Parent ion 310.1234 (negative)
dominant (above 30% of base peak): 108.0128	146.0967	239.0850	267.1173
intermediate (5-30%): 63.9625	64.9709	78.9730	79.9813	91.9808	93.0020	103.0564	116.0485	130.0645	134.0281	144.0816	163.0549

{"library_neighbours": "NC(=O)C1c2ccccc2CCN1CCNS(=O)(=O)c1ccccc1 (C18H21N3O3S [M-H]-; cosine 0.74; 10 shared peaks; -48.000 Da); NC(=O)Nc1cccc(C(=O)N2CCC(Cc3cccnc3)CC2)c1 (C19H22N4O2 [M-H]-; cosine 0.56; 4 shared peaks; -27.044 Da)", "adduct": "[M-H]-", "neutral_mass": "311.1304", "formula": "C14H21N3O3S", "precursor_ion": "C14H20N3O3S-", "smiles": "CCS(=O)(=O)NCCN1CCc2ccccc2C1C(N)=O", "instrument": "Bruker timsTOF Pro 2", "collision_energy": "40 eV", "ccs": "171.1"}
